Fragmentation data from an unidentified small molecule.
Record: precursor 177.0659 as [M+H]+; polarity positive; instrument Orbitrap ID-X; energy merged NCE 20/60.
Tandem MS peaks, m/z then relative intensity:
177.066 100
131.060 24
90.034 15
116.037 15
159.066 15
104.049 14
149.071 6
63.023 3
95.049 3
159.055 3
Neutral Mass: 176.0586
Precursor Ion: C9H9N2O2+
Fragments: 149.071 C8H9N2O+, 131.060 C8H7N2+, 116.037 C7H4N2+
Neutral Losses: CO (carbon monoxide) to 149.071; CH2O2 (formic acid (or H2O + CO)) to 131.060
Formula: C9H8N2O2
Rdbe: 7
Groups: carboxylic acid; benzene ring; imidazole
Smiles: Cn1cnc2c(C(=O)O)cccc21
